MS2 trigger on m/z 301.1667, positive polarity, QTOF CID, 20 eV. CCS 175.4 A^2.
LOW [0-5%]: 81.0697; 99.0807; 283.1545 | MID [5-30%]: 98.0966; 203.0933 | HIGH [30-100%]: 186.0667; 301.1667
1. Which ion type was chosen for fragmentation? [M+H]+
2. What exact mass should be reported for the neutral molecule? 300.1586
3. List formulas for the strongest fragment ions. 203.0933 C10H11N4O+, 186.0667 C10H8N3O+, 98.0966 C6H12N+
4. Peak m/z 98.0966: C6H12N+
5. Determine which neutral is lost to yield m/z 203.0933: C6H10O
6. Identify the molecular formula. C16H20N4O2
7. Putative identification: N-(2,2-dimethyloxolan-3-yl)-4-(5-methyl-4H-1,2,4-triazol-3-yl)benzamide
8. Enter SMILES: Cc1nnc(-c2ccc(C(=O)NC3CCOC3(C)C)cc2)[nH]1
